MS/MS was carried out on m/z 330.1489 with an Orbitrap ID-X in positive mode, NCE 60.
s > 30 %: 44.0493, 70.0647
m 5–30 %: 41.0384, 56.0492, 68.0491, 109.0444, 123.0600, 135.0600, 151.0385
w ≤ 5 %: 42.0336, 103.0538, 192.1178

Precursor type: [M+H]+. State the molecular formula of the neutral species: C19H20FNO3. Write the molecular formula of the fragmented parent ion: C19H21FNO3+. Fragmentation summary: 135.0600 C9H8F+, 70.0647 C4H8N+, 44.0493 C2H6N+. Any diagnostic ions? 109.0444 = fluorobenzyl. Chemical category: Piperidines / Phenylpiperidines. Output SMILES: c1cc(C2CCNCC2COc2ccc3c(c2)OCO3)ccc1F. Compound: paroxetine.
